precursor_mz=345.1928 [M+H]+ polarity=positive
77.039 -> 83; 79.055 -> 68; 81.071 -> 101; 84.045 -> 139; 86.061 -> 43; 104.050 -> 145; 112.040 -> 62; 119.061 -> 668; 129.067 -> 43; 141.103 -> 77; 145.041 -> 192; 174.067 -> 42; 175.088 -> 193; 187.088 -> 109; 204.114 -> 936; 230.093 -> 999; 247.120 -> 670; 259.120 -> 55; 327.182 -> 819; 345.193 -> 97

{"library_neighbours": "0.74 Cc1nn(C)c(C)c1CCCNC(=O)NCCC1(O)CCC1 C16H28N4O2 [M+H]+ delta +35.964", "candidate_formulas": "C18H24N4O3 (+2.0 ppm), C15H30F2O4S (+6.5 ppm), C11H29FN6OS2 (+7.8 ppm), C11H29N4O6P (+8.9 ppm); 43 CHNOPSFCl formulas within 10 ppm", "formula": "C18H24N4O3", "fragments": "327.182 C18H23N4O2+, 247.120 C12H15N4O2+, 230.093 C12H12N3O2+, 204.114 C11H14N3O+, 119.061 C7H7N2+", "neutral_losses": "H2O (water) to 327.182", "diagnostic_ions": "77.039 = phenyl", "smiles": "CC(CNC(=O)NCCC1(O)CCC1)c1nc(-c2ccccc2)no1", "instrument": "Bruker timsTOF Pro 2", "collision_energy": "20/40/60 eV combined", "ccs": "185.9"}
